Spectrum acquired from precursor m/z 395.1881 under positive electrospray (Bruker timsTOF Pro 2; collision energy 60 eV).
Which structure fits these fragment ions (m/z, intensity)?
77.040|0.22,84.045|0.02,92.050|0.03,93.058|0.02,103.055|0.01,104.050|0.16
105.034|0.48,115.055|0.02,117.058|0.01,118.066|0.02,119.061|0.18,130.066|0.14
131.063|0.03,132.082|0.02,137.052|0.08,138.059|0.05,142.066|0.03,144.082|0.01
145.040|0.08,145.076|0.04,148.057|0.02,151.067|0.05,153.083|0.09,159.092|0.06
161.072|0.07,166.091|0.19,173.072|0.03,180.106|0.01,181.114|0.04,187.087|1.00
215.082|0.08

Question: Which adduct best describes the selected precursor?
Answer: [M+H]+
Question: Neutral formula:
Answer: C22H23FN4O2
Question: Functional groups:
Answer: amide, aniline nitrogen, benzene ring, aryl fluoride
Question: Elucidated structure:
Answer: CN1CCCN(C(=O)CCCc2nnc(-c3ccccc3)o2)c2cc(F)ccc21
